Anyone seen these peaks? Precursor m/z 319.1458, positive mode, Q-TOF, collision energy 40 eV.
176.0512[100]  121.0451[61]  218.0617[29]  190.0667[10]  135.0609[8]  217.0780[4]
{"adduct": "[M+H]+", "formula": "C17H19FN2O3", "fragments": "218.0617 C12H9FNO2+; 190.0667 C11H9FNO+; 176.0512 C10H7FNO+", "smiles": "O=C(CCc1ncc(-c2ccccc2F)o1)NCC1CCOC1"}
